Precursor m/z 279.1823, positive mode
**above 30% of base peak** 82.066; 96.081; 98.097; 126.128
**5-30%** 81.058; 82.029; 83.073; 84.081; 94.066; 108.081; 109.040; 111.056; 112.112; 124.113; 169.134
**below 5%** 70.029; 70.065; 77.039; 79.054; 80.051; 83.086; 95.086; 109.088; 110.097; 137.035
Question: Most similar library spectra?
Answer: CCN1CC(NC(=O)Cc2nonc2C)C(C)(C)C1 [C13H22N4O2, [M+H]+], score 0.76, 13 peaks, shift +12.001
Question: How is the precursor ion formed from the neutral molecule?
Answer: [M+H]+
Question: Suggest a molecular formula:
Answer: C14H22N4O2
Question: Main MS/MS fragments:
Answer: 126.128 C8H16N+; 98.097 C6H12N+; 96.081 C6H10N+; 83.073 C5H9N+; 82.066 C5H8N+
Question: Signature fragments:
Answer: 84.081 = tetrahydropyridinium (piperidine type)
Question: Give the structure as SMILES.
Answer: COc1cc(C(=O)NCC2(C)CCN(C)CC2)ncn1
Question: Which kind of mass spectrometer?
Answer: Bruker timsTOF Pro 2
Question: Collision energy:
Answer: 60 eV
Question: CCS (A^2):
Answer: 164.9
